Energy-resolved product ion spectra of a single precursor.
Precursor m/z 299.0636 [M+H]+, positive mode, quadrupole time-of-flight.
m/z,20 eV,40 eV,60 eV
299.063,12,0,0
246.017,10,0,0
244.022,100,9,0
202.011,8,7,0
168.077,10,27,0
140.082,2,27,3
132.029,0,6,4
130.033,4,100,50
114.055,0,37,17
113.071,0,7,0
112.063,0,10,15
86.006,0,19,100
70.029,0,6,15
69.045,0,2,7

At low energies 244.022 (C8H10N3O2S2+) dominates the spectrum; 86.006 (C3H4NS+) does so at high energies.
fragments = 244.022 C8H10N3O2S2+; 130.033 C5H8NOS+; 86.006 C3H4NS+; 70.029 C3H4NO+
formula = C11H14N4O2S2
smiles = C#CCNC(=O)CSc1nnc(N2CCOCC2)s1
